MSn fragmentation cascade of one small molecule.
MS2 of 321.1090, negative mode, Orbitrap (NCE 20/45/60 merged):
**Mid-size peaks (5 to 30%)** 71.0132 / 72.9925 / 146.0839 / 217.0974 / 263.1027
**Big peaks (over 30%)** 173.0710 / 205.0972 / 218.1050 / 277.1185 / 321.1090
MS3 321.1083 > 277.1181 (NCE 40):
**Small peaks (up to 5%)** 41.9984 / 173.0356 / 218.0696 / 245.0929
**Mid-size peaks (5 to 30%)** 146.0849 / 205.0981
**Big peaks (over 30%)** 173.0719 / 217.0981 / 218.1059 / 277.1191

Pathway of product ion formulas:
C15H17N2O6- -(CO2)-> C14H17N2O4-
Give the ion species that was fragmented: [M-H]-. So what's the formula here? C15H18N2O6. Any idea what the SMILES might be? COC(=O)N1CCCc2cc(NC(=O)COCC(=O)O)ccc21.
